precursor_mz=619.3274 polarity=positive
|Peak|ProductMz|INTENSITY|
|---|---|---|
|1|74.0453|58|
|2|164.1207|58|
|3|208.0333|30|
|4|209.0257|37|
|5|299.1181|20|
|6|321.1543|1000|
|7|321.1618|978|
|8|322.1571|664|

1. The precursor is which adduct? [2M+Na]+
2. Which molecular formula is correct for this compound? C18H22N2O2
3. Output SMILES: O=C(c1c[nH]cc1-c1ccccc1)N1CCC(CCCO)C1
4. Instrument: Bruker timsTOF Pro 2
5. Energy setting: 60 eV
6. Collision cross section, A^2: 240.6
